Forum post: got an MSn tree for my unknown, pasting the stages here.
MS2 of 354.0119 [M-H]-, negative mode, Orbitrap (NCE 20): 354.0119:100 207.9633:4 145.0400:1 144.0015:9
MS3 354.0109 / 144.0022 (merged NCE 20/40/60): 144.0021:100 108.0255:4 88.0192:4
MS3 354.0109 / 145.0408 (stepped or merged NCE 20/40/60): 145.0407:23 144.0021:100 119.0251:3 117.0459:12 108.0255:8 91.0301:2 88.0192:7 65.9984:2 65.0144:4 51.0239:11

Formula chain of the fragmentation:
C14H10ClFN3O3S-, minus C8H6N2O3S gives C6H4ClFN-
C14H10ClFN3O3S-, minus C6H5ClFNO2S gives C8H5N2O-
FORMULA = C14H11ClFN3O3S
SMILES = c1(C)oc(-c2ccn[nH]2)cc1S(=O)(=O)Nc1ccc(F)c(Cl)c1
NAME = N-(3-CHLORO-4-FLUOROPHENYL)-2-METHYL-5-(1H-PYRAZOL-5-YL)FURAN-3-SULFONAMIDE
